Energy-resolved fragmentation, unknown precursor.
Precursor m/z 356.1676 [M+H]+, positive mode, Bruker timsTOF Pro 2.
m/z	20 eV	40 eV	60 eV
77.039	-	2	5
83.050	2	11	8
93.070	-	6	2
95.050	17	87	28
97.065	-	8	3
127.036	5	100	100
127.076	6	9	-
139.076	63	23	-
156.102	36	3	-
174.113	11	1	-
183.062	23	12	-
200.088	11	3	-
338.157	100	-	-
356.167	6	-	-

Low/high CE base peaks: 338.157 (C18H22F2NO3+) / 127.036 (C7H5F2+).
Question: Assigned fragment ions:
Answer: 338.157 C18H22F2NO3+; 200.088 C10H12F2NO+; 183.062 C10H9F2O+; 174.113 C8H16NO3+; 156.102 C8H14NO2+; 139.076 C8H11O2+; 127.036 C7H5F2+; 95.050 C6H7O+
Question: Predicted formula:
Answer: C18H23F2NO4
Question: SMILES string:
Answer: O=C(CCCc1c(F)cccc1F)NCC(C(=O)O)C1CCOCC1
